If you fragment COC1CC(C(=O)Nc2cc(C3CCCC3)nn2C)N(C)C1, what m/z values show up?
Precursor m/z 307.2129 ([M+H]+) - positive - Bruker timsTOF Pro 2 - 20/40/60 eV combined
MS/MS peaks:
82.066 70
98.072 2
114.092 100
166.135 21
307.214 61
Ion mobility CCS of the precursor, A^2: 179.9
